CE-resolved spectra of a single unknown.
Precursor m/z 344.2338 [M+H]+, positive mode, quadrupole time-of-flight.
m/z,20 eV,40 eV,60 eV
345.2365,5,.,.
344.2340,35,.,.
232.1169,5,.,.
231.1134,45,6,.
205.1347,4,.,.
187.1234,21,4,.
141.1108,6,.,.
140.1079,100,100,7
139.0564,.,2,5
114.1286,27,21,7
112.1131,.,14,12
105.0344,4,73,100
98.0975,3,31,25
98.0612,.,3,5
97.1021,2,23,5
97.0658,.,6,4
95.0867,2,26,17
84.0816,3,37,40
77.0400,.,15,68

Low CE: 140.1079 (C8H14NO+) most intense. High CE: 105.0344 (C7H5O+) most intense.
- Main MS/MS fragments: 231.1134 C13H15N2O2+, 187.1234 C12H15N2+, 140.1079 C8H14NO+, 114.1286 C7H16N+, 112.1131 C7H14N+, 105.0344 C7H5O+, 98.0975 C6H12N+, 97.1021 C7H13+
- Assigned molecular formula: C20H29N3O2
- Write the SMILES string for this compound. N1(C(=O)c2ccccc2)CCC(NC(=O)N2CCCC2C(C)C)CC1
- Any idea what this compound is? N-(1-benzoylpiperidin-4-yl)-2-(propan-2-yl)pyrrolidine-1-carboxamide
